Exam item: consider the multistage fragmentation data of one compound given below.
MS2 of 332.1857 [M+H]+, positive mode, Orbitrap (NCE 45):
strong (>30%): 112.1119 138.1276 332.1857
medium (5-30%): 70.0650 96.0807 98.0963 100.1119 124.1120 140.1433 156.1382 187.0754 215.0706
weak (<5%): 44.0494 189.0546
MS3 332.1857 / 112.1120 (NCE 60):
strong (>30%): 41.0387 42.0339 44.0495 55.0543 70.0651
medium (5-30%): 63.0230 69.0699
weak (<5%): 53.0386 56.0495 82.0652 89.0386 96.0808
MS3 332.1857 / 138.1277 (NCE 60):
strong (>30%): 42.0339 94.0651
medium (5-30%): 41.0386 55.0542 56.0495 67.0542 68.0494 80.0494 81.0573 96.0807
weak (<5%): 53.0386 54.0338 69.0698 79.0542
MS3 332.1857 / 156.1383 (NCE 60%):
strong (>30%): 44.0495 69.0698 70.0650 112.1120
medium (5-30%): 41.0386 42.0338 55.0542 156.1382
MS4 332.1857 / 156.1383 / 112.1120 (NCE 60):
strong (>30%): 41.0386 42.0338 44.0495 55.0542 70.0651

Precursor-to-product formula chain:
C19H26NO4+, minus C12H12O4 gives C7H14N+
C19H26NO4+, minus C10H10O4 gives C9H16N+
C19H26NO4+, minus C10H8O3 gives C9H18NO+, minus C2H4O gives C7H14N+
FORMULA: C19H25NO4
SMILES: Cc1cc(=O)oc2cc(OCC(O)CN3CCC(C)CC3)ccc12
NAME: 7-[2-hydroxy-3-(4-methyl-1-piperidinyl)propoxy]-4-methyl-2H-chromen-2-one
